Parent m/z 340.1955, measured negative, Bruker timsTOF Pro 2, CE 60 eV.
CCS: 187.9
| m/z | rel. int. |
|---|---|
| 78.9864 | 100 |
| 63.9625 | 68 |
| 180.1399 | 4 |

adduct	[M-H]-
formula	C18H31NO3S
groups	amide, sulfone
smiles	CC(NC(=O)CS(=O)(=O)CC1CCCCC1)C1CC2CCC1C2
